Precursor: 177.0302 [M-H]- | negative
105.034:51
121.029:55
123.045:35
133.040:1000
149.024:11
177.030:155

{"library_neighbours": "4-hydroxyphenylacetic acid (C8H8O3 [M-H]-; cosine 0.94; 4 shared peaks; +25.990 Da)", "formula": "C8H6N2O3", "fragments": "133.040 C7H5N2O-", "smiles": "O=C(O)c1ccc2[nH][nH]c(=O)c2c1", "instrument": "Orbitrap ID-X", "collision_energy": "NCE 30%"}
